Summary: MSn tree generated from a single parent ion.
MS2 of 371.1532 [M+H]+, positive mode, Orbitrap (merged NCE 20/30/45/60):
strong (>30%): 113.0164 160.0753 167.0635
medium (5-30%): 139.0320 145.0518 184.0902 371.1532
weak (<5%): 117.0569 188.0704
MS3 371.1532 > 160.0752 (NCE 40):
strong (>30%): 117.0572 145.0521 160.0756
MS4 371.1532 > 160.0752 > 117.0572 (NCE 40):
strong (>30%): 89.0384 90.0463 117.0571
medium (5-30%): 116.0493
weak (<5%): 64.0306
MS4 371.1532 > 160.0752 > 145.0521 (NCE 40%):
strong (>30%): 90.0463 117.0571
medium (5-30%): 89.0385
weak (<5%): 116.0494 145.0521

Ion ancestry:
C19H23N4O2S+ -(C9H13N3OS)-> C10H10NO+ -(C2H3O)-> C8H7N+
C19H23N4O2S+ -(C9H13N3OS)-> C10H10NO+ -(CH3)-> C9H7NO+
Question: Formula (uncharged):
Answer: C19H22N4O2S
Question: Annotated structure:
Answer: COc1ccc2[nH]cc(CC(=O)NC3CCN(c4nccs4)CC3)c2c1
